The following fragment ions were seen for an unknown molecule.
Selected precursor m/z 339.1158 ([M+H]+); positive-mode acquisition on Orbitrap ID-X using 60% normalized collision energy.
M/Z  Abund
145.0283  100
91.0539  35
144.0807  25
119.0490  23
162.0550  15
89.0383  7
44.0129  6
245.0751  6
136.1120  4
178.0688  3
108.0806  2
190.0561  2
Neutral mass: 338.1089. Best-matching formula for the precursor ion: C19H19N2O2S+. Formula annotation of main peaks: 162.0550 C9H8NO2+; 145.0283 C9H5O2+; 136.1120 C9H14N+; 119.0490 C8H7O+; 91.0539 C7H7+; 89.0383 C7H5+; 44.0129 CH2NO+. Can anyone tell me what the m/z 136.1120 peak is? C9H14N+. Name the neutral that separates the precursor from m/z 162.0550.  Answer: C10H11NS. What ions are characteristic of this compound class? 91.0539 = benzyl/tropylium. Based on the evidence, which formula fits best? C19H18N2O2S. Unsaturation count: 12. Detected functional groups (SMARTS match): amide, aniline nitrogen, benzene ring, furan. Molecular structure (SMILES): CCc1cccc(C)c1NC(=S)NC(=O)c1cc2ccccc2o1.
